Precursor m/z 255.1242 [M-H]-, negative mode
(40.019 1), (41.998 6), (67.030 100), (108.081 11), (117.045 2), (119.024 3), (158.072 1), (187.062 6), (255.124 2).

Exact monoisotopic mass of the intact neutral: 256.1324
Which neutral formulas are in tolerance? C14H24S2 (-1.8 ppm), C7H13FN10 (+2.4 ppm), C11H22F2O2S (+2.4 ppm), C14H16N4O (-3.6 ppm), C6H18ClFN8 (-4.8 ppm); 9 CHNOPSFCl formulas within 5 ppm
Best-fit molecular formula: C14H16N4O
Any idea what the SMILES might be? C1CCCC1n1nccc1C(=O)Nc1ccncc1
Instrument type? Orbitrap ID-X
CE: NCE 45
